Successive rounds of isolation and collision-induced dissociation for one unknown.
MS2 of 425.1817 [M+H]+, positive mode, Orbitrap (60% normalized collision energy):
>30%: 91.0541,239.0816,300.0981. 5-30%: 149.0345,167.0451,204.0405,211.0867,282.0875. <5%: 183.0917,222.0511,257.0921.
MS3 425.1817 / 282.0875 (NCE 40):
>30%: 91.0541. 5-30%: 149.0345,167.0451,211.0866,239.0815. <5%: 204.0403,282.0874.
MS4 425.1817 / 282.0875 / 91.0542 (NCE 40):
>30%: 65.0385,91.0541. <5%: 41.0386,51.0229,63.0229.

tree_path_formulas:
C22H25N4O5+, minus C7H13NO2 gives C15H12N3O3+, minus C8H5N3O3 gives C7H7+
Q: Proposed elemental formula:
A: C22H24N4O5
Q: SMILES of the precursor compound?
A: COC(=O)C1CCN(C(=O)c2cn(C)c3c(=O)n(Cc4ccccc4)c(=O)[nH]c23)CC1
